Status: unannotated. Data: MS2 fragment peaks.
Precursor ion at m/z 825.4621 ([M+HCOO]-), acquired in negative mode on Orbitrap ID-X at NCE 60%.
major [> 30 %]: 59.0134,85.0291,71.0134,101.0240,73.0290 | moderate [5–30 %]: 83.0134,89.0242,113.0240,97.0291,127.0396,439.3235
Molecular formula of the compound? C42H68O13. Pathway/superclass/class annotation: Terpenoids; Triterpenoids. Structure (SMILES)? CC1OC(OC2CCC3(C)C(CCC4(C)C3C=CC35OCC6(CCC(C)(C)CC63)C(O)CC45C)C2(C)CO)C(O)C(OC2OC(CO)C(O)C(O)C2O)C1O. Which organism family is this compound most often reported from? Apiaceae.
